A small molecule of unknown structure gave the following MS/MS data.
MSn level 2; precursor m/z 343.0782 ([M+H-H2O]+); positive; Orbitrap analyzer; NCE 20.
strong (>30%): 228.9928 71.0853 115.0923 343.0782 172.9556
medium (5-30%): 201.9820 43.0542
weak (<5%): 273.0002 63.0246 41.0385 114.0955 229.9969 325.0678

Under [M+H-H2O]+, neutral M equals 343.0782 + 17.0033 = 360.0815 Da.
Allowing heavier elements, C14H19BCl2N2O4 fits at 0.0 ppm (RDBE 6).
Observed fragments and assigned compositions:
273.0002 C9H8BCl2N2O3+, loss of C5H10
228.9928 C9H7Cl2N2O+, loss of C5H11BO2
201.9820 C8H6Cl2NO+, loss of C6H12BNO2
172.9556 C7H3Cl2O+, loss of C7H15BN2O2
115.0923 C5H12BO2+, loss of C9H6Cl2N2O
71.0853 C5H11+, loss of C9H7BCl2N2O3
43.0542 C3H7+, loss of C11H11BCl2N2O3
Suggested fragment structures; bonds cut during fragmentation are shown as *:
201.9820 *CNC(=O)c1cc(Cl)ccc1Cl
172.9556 *C(=O)c1cc(Cl)ccc1Cl
115.0923 *C(CC(C)C)B(O)O
71.0853 *C(*)CC(C)C
Which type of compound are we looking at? Benzenoids > Benzene and substituted derivatives > Benzoic acids and derivatives
Answer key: Ixazomib (C14H19BCl2N2O4); SMILES CC(C)CC(NC(=O)CNC(=O)c1cc(Cl)ccc1Cl)B(O)O
